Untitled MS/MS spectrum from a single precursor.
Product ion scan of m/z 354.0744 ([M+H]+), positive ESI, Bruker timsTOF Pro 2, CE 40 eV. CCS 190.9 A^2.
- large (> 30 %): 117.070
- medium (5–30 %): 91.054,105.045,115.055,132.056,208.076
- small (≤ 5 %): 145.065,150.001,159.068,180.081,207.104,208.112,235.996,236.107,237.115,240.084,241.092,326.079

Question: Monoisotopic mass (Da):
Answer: 353.0657
Question: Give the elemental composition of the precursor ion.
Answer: C18H16N3OS2+
Question: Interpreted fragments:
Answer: 237.115 C16H15NO+, 236.107 C16H14NO+, 208.076 C14H10NO+, 117.070 C9H9+, 115.055 C9H7+, 91.054 C7H7+
Question: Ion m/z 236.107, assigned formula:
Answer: C16H14NO+
Question: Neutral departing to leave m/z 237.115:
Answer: C2HN2S2
Question: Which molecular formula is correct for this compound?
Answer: C18H15N3OS2
Question: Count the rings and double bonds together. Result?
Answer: 13
Question: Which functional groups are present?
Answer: amide; benzene ring
Question: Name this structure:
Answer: 1-phenyl-N-[4-(1,3,4-thiadiazol-2-ylsulfanyl)phenyl]cyclopropane-1-carboxamide
Question: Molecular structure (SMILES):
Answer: O=C(Nc1ccc(Sc2nncs2)cc1)C1(c2ccccc2)CC1
